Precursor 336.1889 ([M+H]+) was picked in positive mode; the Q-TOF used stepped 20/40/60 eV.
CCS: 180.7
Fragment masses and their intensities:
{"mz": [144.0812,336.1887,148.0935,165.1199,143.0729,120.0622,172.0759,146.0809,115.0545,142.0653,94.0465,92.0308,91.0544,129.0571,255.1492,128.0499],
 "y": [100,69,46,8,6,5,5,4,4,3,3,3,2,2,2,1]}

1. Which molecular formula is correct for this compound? C18H23F2N3O
2. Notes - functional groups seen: amide, tertiary amine, benzene ring, indole, piperidine
3. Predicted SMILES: Cc1ccc2c(CC(=O)NC3CCN(CC(F)F)CC3)c[nH]c2c1
